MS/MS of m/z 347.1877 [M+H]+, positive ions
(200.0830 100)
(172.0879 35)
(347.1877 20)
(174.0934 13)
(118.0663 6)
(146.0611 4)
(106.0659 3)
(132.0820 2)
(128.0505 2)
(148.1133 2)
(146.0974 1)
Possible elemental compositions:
C18H23FN4O2 (-0.2 ppm), C13H24ClFN8 (+2.2 ppm), C21H22N4O (+3.1 ppm), C12H28ClFN4O4 (+6.1 ppm), C10H22N10O4 (-6.1 ppm); 43 CHNOPSFCl formulas within 10 ppm
MolecularFormula:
C21H22N4O
Peak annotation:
200.0830 C11H10N3O+, 174.0934 C11H12NO+, 172.0879 C10H10N3+, 146.0611 C9H8NO+, 118.0663 C8H8N+
Q: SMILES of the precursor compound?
CC1CCN(C(=O)Cc2nnc(-c3ccccc3)n2C)c2ccccc21
MS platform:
Bruker timsTOF Pro 2
Collision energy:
40 eV
CCS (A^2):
189.0
